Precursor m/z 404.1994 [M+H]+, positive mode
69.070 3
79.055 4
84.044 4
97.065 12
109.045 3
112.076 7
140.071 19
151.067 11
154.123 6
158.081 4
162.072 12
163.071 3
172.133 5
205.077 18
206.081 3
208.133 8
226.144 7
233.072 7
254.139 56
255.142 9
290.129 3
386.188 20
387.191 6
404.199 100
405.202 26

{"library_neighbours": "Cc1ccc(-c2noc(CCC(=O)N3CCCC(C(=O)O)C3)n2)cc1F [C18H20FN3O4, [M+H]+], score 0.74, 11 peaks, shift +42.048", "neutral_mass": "403.1907", "formula": "C21H26FN3O4", "smiles": "Cc1cc(-c2noc(CCC(=O)N3CC(C)OC4(CCOCC4)C3)n2)ccc1F", "instrument": "Bruker timsTOF Pro 2", "collision_energy": "stepped 20/40/60 eV", "ccs": "202.6"}
